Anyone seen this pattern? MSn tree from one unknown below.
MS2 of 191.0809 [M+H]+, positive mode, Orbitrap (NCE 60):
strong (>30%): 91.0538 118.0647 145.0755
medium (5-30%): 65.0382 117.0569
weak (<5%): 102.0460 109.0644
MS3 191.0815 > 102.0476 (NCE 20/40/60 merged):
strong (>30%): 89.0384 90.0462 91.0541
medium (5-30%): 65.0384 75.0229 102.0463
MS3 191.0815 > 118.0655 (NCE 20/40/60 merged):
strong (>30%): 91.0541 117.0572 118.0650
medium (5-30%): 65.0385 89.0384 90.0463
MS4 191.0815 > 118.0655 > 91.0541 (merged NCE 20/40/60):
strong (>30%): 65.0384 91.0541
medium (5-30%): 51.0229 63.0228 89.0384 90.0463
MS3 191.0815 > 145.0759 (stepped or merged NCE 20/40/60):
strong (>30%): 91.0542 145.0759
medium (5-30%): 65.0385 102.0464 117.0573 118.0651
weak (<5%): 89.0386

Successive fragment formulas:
C10H11N2O2+ -(CH2O2)-> C9H9N2+
1. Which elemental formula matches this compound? C10H10N2O2
2. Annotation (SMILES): Cn1nc(CC(=O)O)c2ccccc21
3. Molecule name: 2-(1-methyl-1H-indazol-3-yl)acetic acid
